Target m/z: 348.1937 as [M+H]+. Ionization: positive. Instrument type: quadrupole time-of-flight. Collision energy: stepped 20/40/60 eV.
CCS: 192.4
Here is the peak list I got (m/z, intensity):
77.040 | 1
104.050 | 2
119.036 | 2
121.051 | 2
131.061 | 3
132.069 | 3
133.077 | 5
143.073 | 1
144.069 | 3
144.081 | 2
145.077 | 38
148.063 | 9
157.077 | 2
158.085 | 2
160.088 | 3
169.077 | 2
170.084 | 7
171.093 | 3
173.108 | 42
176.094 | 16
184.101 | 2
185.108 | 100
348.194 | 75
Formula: C19H21N7
Groups: benzene ring; imidazole; pyrimidine
Smiles: n1(C2CC2)c(C)nc2cc(CNc3ncnc4c3ncn4CC)ccc21
